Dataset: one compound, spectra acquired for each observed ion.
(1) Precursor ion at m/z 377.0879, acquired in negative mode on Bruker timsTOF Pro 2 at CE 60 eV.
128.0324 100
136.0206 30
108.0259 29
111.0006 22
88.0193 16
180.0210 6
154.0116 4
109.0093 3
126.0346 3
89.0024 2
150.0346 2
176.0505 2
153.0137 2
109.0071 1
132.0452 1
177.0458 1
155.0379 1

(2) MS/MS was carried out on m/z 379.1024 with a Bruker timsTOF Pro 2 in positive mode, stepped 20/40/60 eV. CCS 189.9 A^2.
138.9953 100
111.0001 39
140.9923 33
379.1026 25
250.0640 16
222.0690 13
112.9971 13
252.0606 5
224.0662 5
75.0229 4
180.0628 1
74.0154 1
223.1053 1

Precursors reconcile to 378.0952 from 377.0879 as [M-H]-, 378.0951 from 379.1024 as [M+H]+.
1. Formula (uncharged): C19H17ClF2N2O2
2. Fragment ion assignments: from the [M+H]+ precursor, 250.0640 C13H13ClNO2+; 75.0229 C6H3+
3. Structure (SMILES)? O=C(Nc1cc(F)ccc1F)C1CCCN(C(=O)c2ccc(Cl)cc2)C1
